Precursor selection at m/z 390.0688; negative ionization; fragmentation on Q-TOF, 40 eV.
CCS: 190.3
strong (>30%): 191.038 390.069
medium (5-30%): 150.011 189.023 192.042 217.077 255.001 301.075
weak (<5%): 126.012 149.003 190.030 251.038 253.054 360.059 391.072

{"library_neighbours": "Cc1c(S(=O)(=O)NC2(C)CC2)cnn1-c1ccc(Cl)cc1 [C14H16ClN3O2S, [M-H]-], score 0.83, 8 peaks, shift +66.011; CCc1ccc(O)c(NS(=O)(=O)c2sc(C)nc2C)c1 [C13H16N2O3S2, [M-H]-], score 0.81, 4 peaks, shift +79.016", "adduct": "[M-H]-", "candidate_formulas": "C18H18ClN3O3S (+0.9 ppm), C14H21Cl2F2NO5 (-1.0 ppm), C14H22ClF3NO2PS (+2.9 ppm); 175 CHNOPSFCl formulas within 10 ppm", "formula": "C18H18ClN3O3S", "rdbe": "11", "groups": "methoxy; aniline nitrogen; sulfonamide; benzene ring; pyrazole; aryl chloride", "smiles": "COCc1ccccc1NS(=O)(=O)c1cnn(-c2ccccc2Cl)c1C"}
